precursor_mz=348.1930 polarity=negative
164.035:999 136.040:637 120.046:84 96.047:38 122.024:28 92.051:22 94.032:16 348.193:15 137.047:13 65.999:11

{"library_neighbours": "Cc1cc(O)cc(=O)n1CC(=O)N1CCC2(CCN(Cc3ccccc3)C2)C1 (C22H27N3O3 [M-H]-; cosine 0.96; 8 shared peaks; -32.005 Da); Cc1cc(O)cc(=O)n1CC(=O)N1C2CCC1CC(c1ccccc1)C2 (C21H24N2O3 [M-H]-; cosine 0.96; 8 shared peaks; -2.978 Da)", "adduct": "[M-H]-", "neutral_mass": "349.2002", "candidate_formulas": "C18H27N3O4 (+0.3 ppm), C13H27F4N3O3 (+4.1 ppm), C17H32ClNO4 (-4.9 ppm), C21H29ClFN (+8.7 ppm), C18H28ClN5 (-8.7 ppm); 28 CHNOPSFCl formulas within 10 ppm", "formula": "C18H27N3O4", "smiles": "Cc1cc(O)cc(=O)n1CC(=O)N1CCCC(CN2CCOCC2)C1", "instrument": "Bruker timsTOF Pro 2", "collision_energy": "40 eV", "ccs": "181.3"}
